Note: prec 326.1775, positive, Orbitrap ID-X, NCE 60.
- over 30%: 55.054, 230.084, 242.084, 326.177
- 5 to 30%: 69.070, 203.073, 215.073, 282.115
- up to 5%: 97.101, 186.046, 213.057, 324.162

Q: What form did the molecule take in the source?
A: [M+H]+
Q: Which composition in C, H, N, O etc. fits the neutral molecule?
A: C18H20FN5
Q: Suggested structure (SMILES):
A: C1C(C)CN(c2ncnc3c2cnn3-c2ccc(F)cc2)CC1C
